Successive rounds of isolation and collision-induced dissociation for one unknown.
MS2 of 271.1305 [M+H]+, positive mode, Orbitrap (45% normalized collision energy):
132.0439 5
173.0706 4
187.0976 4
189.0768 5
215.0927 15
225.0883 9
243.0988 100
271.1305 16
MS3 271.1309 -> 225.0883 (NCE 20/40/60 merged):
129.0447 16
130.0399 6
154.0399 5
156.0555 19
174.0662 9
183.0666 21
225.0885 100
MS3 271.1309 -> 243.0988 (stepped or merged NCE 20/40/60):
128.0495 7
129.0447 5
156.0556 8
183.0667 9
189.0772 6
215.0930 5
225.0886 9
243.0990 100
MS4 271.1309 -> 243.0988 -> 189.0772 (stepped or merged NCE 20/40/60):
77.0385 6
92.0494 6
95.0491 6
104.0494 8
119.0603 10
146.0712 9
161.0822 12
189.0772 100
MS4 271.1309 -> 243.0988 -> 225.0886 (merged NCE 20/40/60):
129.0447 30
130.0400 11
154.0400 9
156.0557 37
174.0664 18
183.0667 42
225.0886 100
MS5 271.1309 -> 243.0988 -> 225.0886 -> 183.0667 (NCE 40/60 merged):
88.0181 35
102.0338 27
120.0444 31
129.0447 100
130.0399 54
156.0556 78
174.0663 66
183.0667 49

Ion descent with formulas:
C13H15N6O+ -(C2H6O)-> C11H9N6+
C13H15N6O+ -(C2H4)-> C11H11N6O+ -(C2H2N2)-> C9H9N4O+
C13H15N6O+ -(C2H4)-> C11H11N6O+ -(H2O)-> C11H9N6+ -(CH2N2)-> C10H7N4+
1. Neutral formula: C13H14N6O
2. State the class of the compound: Pyrazolylpyridines
3. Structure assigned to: voxtalisib
4. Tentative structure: CCn1c(=O)c(-c2ccn[nH]2)cc2c(C)nc(N)nc21
